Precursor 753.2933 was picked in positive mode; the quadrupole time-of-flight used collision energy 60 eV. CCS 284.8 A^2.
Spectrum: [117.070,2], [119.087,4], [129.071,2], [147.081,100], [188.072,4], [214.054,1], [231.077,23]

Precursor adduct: [2M+H]+
Mass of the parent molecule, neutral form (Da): 376.1423
What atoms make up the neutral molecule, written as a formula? C22H20N2O4
Structure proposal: N(C(=O)c1ccco1)c1ccc(C(=O)NC2CCOc3c(C)cccc32)cc1
Name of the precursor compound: N-(4-{[(4S)-8-methyl-3,4-dihydro-2H-1-benzopyran-4-yl]carbamoyl}phenyl)furan-2-carboxamide
